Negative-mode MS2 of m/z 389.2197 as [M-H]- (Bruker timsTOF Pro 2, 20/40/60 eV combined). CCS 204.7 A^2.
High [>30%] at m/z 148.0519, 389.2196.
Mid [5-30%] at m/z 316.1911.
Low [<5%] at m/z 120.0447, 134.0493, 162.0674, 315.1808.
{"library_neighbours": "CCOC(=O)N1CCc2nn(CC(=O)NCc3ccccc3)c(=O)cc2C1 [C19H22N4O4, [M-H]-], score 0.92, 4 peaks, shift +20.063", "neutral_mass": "390.2267", "formula": "C20H30N4O4", "fragments": "148.0519 C7H6N3O-", "smiles": "CCOC(=O)N1CCc2nn(CC(=O)NC3CCCCCCC3)c(=O)cc2C1"}
